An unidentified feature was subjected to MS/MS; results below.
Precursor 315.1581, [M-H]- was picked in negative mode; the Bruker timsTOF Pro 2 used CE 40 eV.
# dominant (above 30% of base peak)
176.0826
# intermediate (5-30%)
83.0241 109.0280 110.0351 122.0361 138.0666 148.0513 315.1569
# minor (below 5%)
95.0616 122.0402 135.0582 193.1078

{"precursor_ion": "C15H19N6O2-", "formula": "C15H20N6O2", "rdbe": "9", "groups": "amide; piperidine; pyrazole", "smiles": "CCn1cc(C(=O)NC2CCCN(c3ncc[nH]c3=O)C2)cn1"}
